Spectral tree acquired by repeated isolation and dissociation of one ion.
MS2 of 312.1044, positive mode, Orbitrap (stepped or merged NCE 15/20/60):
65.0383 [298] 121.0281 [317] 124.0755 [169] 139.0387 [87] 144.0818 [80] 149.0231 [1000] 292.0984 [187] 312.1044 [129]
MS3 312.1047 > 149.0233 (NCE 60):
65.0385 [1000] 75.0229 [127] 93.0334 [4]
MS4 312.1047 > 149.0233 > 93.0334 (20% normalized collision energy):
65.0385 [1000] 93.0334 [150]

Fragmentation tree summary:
C15H16F2NO4+ -(C7H11F2NO)-> C8H5O3+ -(C2O2)-> C6H5O+
The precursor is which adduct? [M+H]+. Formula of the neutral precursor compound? C15H15F2NO4. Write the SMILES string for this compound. C1CCC2C(F)(F)C2(CNC(=O)c2cccc(C(=O)O)c2)O1.
